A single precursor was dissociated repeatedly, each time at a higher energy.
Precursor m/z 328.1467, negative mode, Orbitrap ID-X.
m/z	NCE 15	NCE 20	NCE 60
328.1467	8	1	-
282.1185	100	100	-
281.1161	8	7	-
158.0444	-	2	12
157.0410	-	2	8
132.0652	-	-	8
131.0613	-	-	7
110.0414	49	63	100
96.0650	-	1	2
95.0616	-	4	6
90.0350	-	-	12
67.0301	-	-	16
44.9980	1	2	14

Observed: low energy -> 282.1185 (C17H15FN2O-) base peak; high energy -> 110.0414 (C6H5FN-) base peak.
Adduct: [M-H]-
Formula: C18H20FN3O2
Smiles: COc1ccccc1N1CCC(NC(=O)Nc2cccc(F)c2)C1
